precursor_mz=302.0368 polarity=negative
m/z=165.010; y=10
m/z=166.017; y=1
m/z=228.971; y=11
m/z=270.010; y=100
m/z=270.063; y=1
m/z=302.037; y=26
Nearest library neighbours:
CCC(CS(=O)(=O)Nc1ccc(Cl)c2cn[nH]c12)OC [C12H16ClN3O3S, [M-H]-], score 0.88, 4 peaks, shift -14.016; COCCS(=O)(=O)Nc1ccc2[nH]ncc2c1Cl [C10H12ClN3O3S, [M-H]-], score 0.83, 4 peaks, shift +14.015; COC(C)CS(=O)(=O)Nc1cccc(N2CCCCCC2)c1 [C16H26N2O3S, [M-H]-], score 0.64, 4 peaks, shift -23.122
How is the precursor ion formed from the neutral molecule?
[M-H]-
Formulas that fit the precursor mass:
C9H16ClF2N3S2 (-0.5 ppm), C9H7F6N3O2 (-0.6 ppm), C11H14ClN3O3S (-1.2 ppm), C12H9F4N3S (-4.1 ppm), C14H7F2N3O3 (-4.9 ppm); 33 CHNOPSFCl formulas within 5 ppm
Molecular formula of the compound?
C11H14ClN3O3S
MS2 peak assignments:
270.010 C10H9ClN3O2S-
Equivalents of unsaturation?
6
Connectivity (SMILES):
COC(C)CS(=O)(=O)Nc1cc(Cl)cc2cn[nH]c12
Compound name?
N-(5-chloro-1H-indazol-7-yl)-2-methoxypropane-1-sulfonamide
Instrument:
Orbitrap ID-X
CE:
NCE 20%
